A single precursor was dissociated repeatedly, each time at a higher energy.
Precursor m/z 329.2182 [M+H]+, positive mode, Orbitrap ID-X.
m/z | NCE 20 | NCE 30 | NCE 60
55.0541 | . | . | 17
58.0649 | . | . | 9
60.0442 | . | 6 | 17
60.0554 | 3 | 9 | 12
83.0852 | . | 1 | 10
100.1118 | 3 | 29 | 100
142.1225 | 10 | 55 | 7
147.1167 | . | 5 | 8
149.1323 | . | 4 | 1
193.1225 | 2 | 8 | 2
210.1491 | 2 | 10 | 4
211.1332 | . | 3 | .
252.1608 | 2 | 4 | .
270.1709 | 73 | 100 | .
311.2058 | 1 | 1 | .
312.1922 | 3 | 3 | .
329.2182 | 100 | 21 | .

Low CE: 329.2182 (C15H29N4O4+) most intense. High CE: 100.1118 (C6H14N+) most intense.
Fragment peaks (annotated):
270.1709 C14H24NO4+; 142.1225 C8H16NO+; 100.1118 C6H14N+; 83.0852 C6H11+; 60.0554 CH6N3+; 60.0442 C2H6NO+; 55.0541 C4H7+
Formula:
C15H28N4O4
Any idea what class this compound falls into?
Organic acids and derivatives > Carboxylic acids and derivatives > Amino acids, peptides, and analogues
Structure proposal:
CCC(CC)C(NC(C)=O)C1C(N=C(N)N)CC(C(=O)O)C1O
Which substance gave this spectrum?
Peramivir
